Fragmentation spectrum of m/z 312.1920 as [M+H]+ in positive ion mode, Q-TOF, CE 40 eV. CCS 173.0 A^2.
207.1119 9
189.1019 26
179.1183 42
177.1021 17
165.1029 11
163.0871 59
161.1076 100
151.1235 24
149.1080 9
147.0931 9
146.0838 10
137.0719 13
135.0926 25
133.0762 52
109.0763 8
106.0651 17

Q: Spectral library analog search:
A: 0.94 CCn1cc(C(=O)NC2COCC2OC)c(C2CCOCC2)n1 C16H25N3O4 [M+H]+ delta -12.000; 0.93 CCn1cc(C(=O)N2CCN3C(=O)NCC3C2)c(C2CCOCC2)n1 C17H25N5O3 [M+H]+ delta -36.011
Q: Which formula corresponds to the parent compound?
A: C15H25N3O4
Q: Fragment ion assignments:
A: 163.0871 C9H11N2O+; 161.1076 C10H13N2+; 133.0762 C8H9N2+
Q: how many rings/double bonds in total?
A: 5
Q: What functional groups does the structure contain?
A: amide; alcohol; pyrazole
Q: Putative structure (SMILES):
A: CCn1cc(C(=O)N(C)CC(O)CO)c(C2CCOCC2)n1
